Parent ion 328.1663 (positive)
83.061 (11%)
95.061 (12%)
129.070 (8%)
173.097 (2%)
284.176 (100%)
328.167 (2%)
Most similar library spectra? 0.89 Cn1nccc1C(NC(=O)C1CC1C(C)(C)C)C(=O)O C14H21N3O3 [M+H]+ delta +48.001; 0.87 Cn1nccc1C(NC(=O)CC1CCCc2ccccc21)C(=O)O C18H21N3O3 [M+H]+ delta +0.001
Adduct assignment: [M+H]+
Which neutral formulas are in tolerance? C18H21N3O3 (+2.2 ppm), C16H18FN7 (-5.3 ppm), C13H30ClN3S2 (+6.3 ppm), C13H27FNO5P (-6.3 ppm), C13H19F2N7O (-8.8 ppm); 36 CHNOPSFCl formulas within 10 ppm
Neutral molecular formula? C18H21N3O3
double_bond_equivalents: 10
Candidate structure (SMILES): Cn1nccc1C(NC(=O)CC1CCc2ccccc2C1)C(=O)O
Instrument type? Bruker timsTOF Pro 2
Energy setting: 20 eV
CCS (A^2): 178.0
